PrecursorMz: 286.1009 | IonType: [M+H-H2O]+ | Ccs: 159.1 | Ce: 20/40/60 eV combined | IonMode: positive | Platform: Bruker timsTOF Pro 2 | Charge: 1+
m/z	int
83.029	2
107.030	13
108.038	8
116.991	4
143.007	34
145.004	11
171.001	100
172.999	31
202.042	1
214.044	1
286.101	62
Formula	C14H19ClFNO3
Smiles	Cc1cc(C(=O)N(C)CC(C)(CO)CO)c(Cl)cc1F
